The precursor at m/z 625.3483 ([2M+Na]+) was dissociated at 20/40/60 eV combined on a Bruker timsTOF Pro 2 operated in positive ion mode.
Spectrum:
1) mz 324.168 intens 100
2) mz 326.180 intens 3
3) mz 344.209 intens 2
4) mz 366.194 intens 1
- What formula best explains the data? C17H23N3O2
